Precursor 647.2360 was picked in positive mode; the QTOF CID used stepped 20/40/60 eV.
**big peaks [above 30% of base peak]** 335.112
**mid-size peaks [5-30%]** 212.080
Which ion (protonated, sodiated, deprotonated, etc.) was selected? [2M+Na]+
What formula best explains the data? C16H16N4O3
Report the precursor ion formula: C32H32N8NaO6+
Proposed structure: Cn1c(CNC(=O)NCc2ccco2)nc2ccccc2c1=O
